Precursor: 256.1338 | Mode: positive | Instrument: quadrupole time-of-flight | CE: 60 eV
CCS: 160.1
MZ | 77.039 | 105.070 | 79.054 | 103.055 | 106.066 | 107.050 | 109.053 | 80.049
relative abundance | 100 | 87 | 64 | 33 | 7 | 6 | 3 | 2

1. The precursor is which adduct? [M+H]+
2. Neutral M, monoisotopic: 255.1259
3. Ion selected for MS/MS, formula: C16H18NO2+
4. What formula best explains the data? C16H17NO2
5. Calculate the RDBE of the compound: 9
6. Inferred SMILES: Cc1ccc(CC(=O)Nc2ccc(C)cc2O)cc1
7. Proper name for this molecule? N-(2-hydroxy-4-methylphenyl)-2-(4-methylphenyl)acetamide
